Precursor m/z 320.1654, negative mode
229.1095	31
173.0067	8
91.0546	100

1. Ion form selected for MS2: [M-H]-
2. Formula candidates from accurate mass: C21H23NO2 (-0.6 ppm), C8H22F3N7O3 (-2.9 ppm), C15H29Cl2N3 (-3.7 ppm); 14 CHNOPSFCl formulas within 5 ppm
3. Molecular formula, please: C21H23NO2
4. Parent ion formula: C21H22NO2-
5. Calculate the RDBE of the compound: 11
6. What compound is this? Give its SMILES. c1ccccc1CC1(O)c2ccccc2C(=O)N1C1CCCCC1
7. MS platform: Orbitrap ID-X
8. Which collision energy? stepped or merged NCE 20/30/60
